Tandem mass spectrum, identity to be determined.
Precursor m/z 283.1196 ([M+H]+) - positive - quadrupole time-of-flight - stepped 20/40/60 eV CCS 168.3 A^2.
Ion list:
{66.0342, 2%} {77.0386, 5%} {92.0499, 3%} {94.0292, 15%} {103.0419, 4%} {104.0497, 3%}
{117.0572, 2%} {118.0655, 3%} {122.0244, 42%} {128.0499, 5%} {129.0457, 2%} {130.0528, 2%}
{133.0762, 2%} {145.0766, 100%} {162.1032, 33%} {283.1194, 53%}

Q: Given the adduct [M+H]+, what is the neutral mass? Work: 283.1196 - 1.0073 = 282.1123 Da.
Considering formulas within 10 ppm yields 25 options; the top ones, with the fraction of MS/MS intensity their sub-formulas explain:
C7H16ClFN8O +1.3 ppm, 88%
C12H15FN4O3 -1.8 ppm, 99%
C15H14N4O2 +2.3 ppm, 99%
C12H18N4O2S -9.7 ppm, 99%
Equal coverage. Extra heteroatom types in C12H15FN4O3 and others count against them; C15H14N4O2 stands (+2.3 ppm, RDBE 11).
Annotated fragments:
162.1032 C9H12N3+, loss of C6H3NO2
145.0766 C9H9N2+, loss of C6H6N2O2
128.0499 C9H6N+, loss of C6H9N3O2
122.0244 C6H4NO2+, loss of C9H11N3
94.0292 C5H4NO+, loss of C10H11N3O
77.0386 C6H5+, loss of C9H10N4O2; phenyl
Substructures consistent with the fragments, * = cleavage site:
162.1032 *NCc1nc2ccccc2n1C
145.0766 *Cc1nc2ccccc2n1C
122.0244 *C(=O)c1ccc(O)nc1
94.0292 *c1ccc(O)nc1
These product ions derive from Cn1c(CNC(=O)c2ccc(O)nc2)nc2ccccc21, molecular formula C15H14N4O2.
